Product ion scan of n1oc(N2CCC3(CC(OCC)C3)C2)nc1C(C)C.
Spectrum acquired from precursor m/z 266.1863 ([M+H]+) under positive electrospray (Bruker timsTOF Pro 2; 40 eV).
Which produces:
s above 30% of base peak: [77.0393 [C6H5+] 79.0550 [C6H7+] 91.0546 [C7H7+] 93.0702 [C7H9+]]
m 5-30%: [81.0707 [C6H9+] 107.0494 [C7H7O+] 108.0808 [C7H10N+] 109.0649 [C7H9O+] 126.0918 [C7H12NO+] 136.0763 [C8H10NO+]]
w below 5%: [67.0550 [C5H7+] 69.0095 [C2HN2O+] 82.0657 [C5H8N+] 83.0497 [C5H7O+] 97.0650 [C6H9O+] 140.0821 [C6H10N3O+]]
CCS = 168.8
